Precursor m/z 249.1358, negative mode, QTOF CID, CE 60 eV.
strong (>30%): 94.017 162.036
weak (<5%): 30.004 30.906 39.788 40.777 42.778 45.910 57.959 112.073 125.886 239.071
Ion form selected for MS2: [M-H]-
Possible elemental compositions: C12H18N4O2 (+0.4 ppm), C12H26OS2 (+2.3 ppm), C10H23N2O3P (-6.2 ppm), C11H23ClN2O2 (-6.9 ppm); 7 CHNOPSFCl formulas within 10 ppm
Neutral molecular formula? C12H18N4O2
Note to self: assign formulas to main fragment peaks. 94.017 C4H2N2O-
In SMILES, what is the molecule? CC(C)CC1C(=O)NCCN1C(=O)c1cn[nH]c1
